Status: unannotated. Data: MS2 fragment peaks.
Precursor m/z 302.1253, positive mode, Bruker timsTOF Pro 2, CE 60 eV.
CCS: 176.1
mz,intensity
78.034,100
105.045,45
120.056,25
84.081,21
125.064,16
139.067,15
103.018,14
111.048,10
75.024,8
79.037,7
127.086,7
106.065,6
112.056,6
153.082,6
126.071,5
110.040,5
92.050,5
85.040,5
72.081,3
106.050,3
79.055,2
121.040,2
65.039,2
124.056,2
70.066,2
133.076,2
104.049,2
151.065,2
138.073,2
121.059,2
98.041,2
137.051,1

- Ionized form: [M+H]+
- Which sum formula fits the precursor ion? C14H16N5O3+
- The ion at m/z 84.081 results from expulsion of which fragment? C9H6N4O3
- Which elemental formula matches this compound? C14H15N5O3
- Structure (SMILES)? CCCC1NC(=O)N(Cc2nc(-c3ccccn3)no2)C1=O
